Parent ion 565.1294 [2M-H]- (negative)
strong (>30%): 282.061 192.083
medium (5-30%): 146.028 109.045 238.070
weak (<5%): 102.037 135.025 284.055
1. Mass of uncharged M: 283.0678
2. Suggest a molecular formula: C13H14FNO3S
3. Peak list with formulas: 282.061 C13H13FNO3S-; 238.070 C12H13FNOS-; 192.083 C11H11FNO-; 146.028 C5H8NO2S-; 109.045 C7H6F-
4. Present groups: carboxylic acid, amide, thioether, benzene ring, aryl fluoride
5. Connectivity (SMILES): C1SCCC1(NC(=O)Cc1ccc(F)cc1)C(=O)O
6. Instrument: Bruker timsTOF Pro 2
7. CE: 20/40/60 eV combined
8. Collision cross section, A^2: 242.2
